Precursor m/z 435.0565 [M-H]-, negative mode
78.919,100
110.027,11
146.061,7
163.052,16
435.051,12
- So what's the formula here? C19H21BrN2O5
- What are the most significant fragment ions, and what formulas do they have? 163.052 C8H7N2O2-; 146.061 C9H8NO-; 110.027 C5H4NO2-; 78.919 Br-
- Deduced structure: COc1cc(C(=O)NC2CCN(C(=O)c3ccoc3)CC2)cc(OC)c1Br
- Instrument: Bruker timsTOF Pro 2
- CE: 40 eV
- Collision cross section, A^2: 204.9
